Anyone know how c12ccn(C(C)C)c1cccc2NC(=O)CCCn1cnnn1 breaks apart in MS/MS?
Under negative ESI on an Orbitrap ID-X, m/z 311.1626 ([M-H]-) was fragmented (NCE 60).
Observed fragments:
(130.0529,20.3%)
(69.0200,100.0%)
(42.0093,4.1%)
(41.0140,5.7%)
